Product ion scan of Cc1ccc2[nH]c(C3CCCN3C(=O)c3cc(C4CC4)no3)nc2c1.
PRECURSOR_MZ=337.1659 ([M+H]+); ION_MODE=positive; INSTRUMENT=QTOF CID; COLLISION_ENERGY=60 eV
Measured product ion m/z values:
133.0767  0.10 C8H9N2+, 145.0766  0.10 C9H9N2+
146.0842  0.14 C9H10N2+, 155.0607  0.08 C10H7N2+
169.0767  0.21 C11H9N2+, 170.0843  1.00 C11H10N2+
183.0921  0.17 C12H11N2+, 185.1079  0.35 C12H13N2+
